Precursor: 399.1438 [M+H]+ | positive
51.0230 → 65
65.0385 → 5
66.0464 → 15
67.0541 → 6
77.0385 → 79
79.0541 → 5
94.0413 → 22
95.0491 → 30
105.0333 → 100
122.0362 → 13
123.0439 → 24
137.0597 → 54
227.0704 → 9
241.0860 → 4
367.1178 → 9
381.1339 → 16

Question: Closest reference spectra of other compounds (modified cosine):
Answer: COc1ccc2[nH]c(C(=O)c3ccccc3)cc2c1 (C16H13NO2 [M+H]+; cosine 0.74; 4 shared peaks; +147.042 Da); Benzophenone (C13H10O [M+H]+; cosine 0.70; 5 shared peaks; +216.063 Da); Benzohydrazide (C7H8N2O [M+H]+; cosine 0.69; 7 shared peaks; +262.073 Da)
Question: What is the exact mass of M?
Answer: 398.1366
Question: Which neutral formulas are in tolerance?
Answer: C22H22O7 (-0.1 ppm), C18H19ClN8O (-1.3 ppm), C23H18N4O3 (-3.4 ppm); 78 CHNOPSFCl formulas within 5 ppm
Question: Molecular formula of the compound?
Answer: C22H22O7
Question: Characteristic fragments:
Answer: 105.0333 = benzoyl; 77.0385 = phenyl
Question: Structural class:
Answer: Benzene and substituted derivatives / Benzoic acids and derivatives
Question: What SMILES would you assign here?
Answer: COC1C=C(COC(=O)c2ccccc2)C(O)C(OC(=O)c2ccccc2)C1O
Question: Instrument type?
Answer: Orbitrap ID-X, MSn scans merged into one pseudo-MS2
Question: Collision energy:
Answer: merged NCE 15/20/40/60
